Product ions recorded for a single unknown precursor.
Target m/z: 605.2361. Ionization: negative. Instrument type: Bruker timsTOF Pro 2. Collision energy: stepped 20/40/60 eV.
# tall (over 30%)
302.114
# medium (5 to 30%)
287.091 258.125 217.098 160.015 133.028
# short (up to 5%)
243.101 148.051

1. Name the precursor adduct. [2M-H]-
2. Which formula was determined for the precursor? C30H33N6O8-
3. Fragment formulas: 302.114 C15H16N3O4-, 258.125 C14H16N3O2-, 217.098 C12H13N2O2-, 160.015 C7H2N3O2-, 133.028 C8H5O2-
4. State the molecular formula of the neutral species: C15H17N3O4
5. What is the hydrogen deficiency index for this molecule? 9
6. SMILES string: Cc1noc2ncc(NC(=O)C3CCCC(C(=O)O)C3)cc12
